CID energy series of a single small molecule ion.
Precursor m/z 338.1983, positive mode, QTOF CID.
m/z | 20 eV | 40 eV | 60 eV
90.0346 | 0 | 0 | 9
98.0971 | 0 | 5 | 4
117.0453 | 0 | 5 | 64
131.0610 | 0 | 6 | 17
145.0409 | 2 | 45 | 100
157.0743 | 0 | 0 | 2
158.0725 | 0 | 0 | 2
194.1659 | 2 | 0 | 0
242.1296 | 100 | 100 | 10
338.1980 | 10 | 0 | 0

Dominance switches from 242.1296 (C14H16N3O+) to 145.0409 (C8H5N2O+) across the collision energy range.
Adduct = [M+H]+
Fragments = 242.1296 C14H16N3O+, 145.0409 C8H5N2O+, 131.0610 C8H7N2+, 117.0453 C7H5N2+
Formula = C19H23N5O
Smiles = Cc1cc(C)n(CC2CCCCN2C(=O)c2ccc3[nH]cnc3c2)n1
Name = 5-{2-[(3,5-dimethyl-1H-pyrazol-1-yl)methyl]piperidine-1-carbonyl}-1H-1,3-benzodiazole
